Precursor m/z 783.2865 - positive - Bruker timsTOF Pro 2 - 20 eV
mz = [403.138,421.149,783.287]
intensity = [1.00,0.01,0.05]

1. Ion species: [2M+Na]+
2. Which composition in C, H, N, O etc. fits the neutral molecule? C20H20N4O4
3. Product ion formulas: 403.138 C20H20N4NaO4+
4. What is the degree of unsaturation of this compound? 13
